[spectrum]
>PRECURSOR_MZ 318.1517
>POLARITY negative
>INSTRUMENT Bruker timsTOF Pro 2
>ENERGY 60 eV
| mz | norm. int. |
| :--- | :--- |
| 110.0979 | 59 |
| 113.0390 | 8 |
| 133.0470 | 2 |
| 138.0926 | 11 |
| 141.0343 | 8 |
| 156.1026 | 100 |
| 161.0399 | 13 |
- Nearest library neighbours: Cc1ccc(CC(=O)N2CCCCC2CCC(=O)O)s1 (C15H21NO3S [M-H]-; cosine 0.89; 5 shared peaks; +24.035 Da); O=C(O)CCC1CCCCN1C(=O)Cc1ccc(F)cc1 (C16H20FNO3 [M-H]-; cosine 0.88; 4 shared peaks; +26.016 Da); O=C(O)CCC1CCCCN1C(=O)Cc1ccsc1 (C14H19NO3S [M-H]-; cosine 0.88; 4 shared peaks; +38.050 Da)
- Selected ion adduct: [M-H]-
- Possible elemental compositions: C11H22FN7OS (-0.3 ppm), C10H24ClF2N5O2 (+1.0 ppm), C18H22FNO3 (+1.9 ppm), C12H24F3NO5 (-5.3 ppm); 27 CHNOPSFCl formulas within 10 ppm
- Proposed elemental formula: C18H22FNO3
- Functional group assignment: carboxylic acid, amide, benzene ring, piperidine, aryl fluoride
- What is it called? 3-{1-[4-(4-fluorophenyl)but-3-enoyl]piperidin-2-yl}propanoic acid
- Structure, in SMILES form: O=C(O)CCC1CCCCN1C(=O)CC=Cc1ccc(F)cc1
